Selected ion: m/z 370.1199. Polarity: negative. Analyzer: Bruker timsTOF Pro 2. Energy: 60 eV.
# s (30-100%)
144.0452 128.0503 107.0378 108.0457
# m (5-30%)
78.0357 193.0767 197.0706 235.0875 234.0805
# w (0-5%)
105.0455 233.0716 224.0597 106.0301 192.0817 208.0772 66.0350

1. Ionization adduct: [M-H]-
2. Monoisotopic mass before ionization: 371.1270
3. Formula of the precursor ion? C22H16N3O3-
4. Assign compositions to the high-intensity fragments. 144.0452 C9H6NO-; 128.0503 C9H6N-; 107.0378 C6H5NO-
5. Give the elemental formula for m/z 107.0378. C6H5NO-
6. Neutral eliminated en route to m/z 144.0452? C13H10N2O2
7. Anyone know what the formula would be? C22H17N3O3
8. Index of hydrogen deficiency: 16
9. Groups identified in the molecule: amide, benzene ring, pyridine
10. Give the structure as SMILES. N(C(=O)c1ccc(C)[nH]c1=O)c1ccc(Oc2ccnc3ccccc23)cc1
